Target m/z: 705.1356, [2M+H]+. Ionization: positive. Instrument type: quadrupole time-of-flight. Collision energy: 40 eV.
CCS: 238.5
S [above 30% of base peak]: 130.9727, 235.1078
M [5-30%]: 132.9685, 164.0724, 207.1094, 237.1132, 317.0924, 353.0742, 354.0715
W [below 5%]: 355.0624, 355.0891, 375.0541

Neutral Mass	352.0648
Precursor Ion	C32H35Cl2N4O6S2+
Formula	C16H17ClN2O3S
Groups	amide, benzene ring, thiophene, aryl chloride
Smiles	CC(=O)Nc1ccc(OCC(=O)N(C)Cc2ccc(Cl)s2)cc1
